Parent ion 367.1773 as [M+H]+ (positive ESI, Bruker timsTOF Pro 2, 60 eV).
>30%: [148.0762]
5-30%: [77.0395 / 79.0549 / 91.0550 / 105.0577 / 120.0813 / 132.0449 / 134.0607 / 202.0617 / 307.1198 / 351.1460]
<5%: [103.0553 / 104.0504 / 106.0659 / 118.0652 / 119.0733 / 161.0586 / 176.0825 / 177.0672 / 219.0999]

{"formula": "C20H22N4O3", "smiles": "c1(C(=O)Nc2ccc3oc(N4CCOCC4)nc3c2)ccc(N(C)C)cc1"}
